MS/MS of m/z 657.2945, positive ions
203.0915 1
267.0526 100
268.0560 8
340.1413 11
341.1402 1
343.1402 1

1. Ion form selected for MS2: [2M+Na]+
2. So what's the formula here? C12H23N5O3S
3. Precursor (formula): C24H46N10NaO6S2+
4. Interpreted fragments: 340.1413 C12H23N5NaO3S+
5. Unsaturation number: 4
6. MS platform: Bruker timsTOF Pro 2
7. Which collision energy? 60 eV
8. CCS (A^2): 232.9
